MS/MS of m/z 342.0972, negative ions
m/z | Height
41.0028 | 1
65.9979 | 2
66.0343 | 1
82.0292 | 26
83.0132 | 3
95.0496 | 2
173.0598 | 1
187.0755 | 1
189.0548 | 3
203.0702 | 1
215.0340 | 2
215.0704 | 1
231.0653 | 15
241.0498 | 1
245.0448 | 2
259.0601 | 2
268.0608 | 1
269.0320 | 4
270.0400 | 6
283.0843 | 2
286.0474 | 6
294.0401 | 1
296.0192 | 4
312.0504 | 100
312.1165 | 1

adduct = [M-H]-
formula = C18H17NO6
fragments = 312.0504 C16H10NO6-, 286.0474 C15H10O6-, 231.0653 C13H11O4-, 82.0292 C4H4NO-
np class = Polyketides > Aromatic polyketides
smiles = CC(=O)c1c(O)c(C)c(O)c2c1OC1=CC(=O)C(=C(C)N)C(=O)C12C
name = Usenamine A
instrument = Orbitrap ID-X
collision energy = NCE 60
